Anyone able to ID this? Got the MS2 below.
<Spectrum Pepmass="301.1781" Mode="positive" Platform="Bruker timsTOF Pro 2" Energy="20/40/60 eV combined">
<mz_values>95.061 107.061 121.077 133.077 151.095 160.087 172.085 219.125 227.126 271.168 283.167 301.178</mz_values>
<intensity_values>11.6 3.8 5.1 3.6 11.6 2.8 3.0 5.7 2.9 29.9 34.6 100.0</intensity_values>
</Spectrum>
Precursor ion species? [M+H]+. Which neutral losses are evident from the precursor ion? H2O (water) to 283.167; CH2O (formaldehyde) to 271.168. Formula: C15H20N6O. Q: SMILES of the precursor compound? Cn1cc(C2OCCC2Nc2cc(NC3CC3)ncn2)cn1.
